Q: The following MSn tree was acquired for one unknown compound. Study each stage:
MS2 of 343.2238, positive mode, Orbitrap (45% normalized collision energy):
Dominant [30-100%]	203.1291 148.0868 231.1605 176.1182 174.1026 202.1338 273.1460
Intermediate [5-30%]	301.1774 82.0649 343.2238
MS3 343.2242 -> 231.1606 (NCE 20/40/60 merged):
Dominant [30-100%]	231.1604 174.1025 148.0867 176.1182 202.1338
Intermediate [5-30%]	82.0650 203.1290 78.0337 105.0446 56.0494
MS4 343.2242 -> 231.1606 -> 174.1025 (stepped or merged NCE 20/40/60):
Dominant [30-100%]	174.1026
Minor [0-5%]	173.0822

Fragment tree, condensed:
C18H27N6O+ -(C5H8N2O)-> C13H19N4+ -(C3H7N)-> C10H12N3+
adduct: [M+H]+
formula: C18H26N6O
smiles: C1CN(c2cc(C3CCC3)ncn2)CCN1Cc1nc(C(C)C)no1
